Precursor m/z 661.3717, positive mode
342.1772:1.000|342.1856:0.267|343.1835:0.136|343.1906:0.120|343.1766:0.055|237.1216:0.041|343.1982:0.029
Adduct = [2M+Na]+
Formula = C17H25N3O3
Rdbe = 7
Smiles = c1ccc(N2CCN(C(=O)NC3CCOC3(C)C)CC2)cc1O
Name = N-(2,2-dimethyloxolan-3-yl)-4-(3-hydroxyphenyl)piperazine-1-carboxamide
Instrument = Bruker timsTOF Pro 2
Collision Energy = 20/40/60 eV combined
